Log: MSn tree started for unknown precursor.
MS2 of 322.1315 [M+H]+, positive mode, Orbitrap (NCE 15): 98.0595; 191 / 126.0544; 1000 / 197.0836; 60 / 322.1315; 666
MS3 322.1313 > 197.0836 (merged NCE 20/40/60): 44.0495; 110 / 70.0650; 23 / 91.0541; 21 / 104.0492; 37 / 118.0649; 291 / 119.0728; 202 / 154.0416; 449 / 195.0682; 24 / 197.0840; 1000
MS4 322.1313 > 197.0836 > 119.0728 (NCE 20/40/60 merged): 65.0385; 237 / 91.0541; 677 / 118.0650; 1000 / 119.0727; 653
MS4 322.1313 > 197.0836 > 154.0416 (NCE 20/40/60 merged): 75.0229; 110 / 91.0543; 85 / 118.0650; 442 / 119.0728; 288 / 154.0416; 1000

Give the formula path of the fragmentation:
C16H21ClN3O2+ -(C6H7NO2)-> C10H14ClN2+ -(C2H5ClN)-> C8H9N+
C16H21ClN3O2+ -(C6H7NO2)-> C10H14ClN2+ -(C2H5N)-> C8H9ClN+
FORMULA	C16H20ClN3O2
SMILES	O=C(CN1CCCC1=O)N1CCN(c2cccc(Cl)c2)CC1
